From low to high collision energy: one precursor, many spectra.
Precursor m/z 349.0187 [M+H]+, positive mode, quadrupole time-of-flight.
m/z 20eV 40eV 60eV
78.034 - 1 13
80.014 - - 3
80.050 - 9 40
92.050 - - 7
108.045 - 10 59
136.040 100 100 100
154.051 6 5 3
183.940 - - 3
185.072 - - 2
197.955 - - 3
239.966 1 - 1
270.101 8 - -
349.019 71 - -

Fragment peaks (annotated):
136.040 C7H6NO2+, 108.045 C6H6NO+, 80.050 C5H6N+, 78.034 C5H4N+
What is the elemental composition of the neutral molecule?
C15H13BrN2O3
Q: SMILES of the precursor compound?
O=C(c1coc(C2CC2)n1)N1CCOc2c(Br)cccc21
